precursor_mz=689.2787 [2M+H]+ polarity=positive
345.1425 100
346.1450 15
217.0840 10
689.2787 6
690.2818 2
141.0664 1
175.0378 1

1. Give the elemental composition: C16H19F3N2O3
2. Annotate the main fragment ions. 345.1425 C16H20F3N2O3+, 217.0840 C11H12F3O+
3. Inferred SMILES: CC(C)Oc1ccc(CNC(=O)C2CCC(=O)N2)c(C(F)(F)F)c1
4. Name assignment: 5-oxo-N-{[4-(propan-2-yloxy)-2-(trifluoromethyl)phenyl]methyl}pyrrolidine-2-carboxamide
5. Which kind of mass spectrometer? Bruker timsTOF Pro 2
6. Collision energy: 20 eV
7. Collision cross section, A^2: 248.2
